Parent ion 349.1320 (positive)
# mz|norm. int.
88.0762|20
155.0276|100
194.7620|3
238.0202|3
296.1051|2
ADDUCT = [M+NH4]+
FORMULA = C18H18ClNO3
SMILES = C12C(=O)N(Cc3cccc(OC)c3Cl)C(=O)C1C1C=CC2CC1
NAME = 4-[(2-chloro-3-methoxyphenyl)methyl]-4-azatricyclo[5.2.2.0,2,6]undec-8-ene-3,5-dione
INSTRUMENT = Bruker timsTOF Pro 2
COLLISION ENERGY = 20/40/60 eV combined
CCS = 255.4
